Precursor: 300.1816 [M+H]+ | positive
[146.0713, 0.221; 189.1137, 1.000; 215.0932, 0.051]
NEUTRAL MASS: 299.1746
FORMULA: C16H21N5O
SMILES: N#Cc1cccnc1N1CCN(C(=O)NCC2CCC2)CC1
INSTRUMENT: Orbitrap ID-X
COLLISION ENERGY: NCE 20
